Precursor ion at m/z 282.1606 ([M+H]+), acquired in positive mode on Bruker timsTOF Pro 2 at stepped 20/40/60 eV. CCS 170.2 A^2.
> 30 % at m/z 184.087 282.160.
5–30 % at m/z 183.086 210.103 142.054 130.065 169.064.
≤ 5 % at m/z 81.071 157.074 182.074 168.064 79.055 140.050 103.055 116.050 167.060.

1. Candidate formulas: C17H19N3O (+1.8 ppm), C9H23N5O3S (+4.1 ppm), C12H19F4N3 (+6.4 ppm); 14 CHNOPSFCl formulas within 10 ppm
2. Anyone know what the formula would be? C17H19N3O
3. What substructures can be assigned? alcohol; nitrile; benzene ring; pyridine
4. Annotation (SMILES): Cc1ccc2ncc(C#N)c(NC3CC(O)C3(C)C)c2c1
